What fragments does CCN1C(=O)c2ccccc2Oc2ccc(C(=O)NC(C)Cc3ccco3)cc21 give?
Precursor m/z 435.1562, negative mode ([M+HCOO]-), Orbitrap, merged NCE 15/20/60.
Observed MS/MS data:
low, 0-5%: [41.998 [CNO-] 212.071 [C13H10NO2-] 256.096]
mid, 5-30%: [209.047 238.086 [C15H12NO2-]]
high, 30-100%: [44.998 389.151 [C23H21N2O4-]]
